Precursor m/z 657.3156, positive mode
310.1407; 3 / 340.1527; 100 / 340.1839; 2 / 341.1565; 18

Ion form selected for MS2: [2M+Na]+
Elemental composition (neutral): C18H23NO4
Which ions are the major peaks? 340.1527 C18H23NNaO4+
Give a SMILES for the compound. O1CCc2ccccc2C1C(=O)N1CCCC(CCC(=O)O)C1
Assigned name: 3-[1-(3,4-dihydro-1H-2-benzopyran-1-carbonyl)piperidin-3-yl]propanoic acid
Which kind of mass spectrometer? Bruker timsTOF Pro 2
Which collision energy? 60 eV
CCS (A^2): 243.0
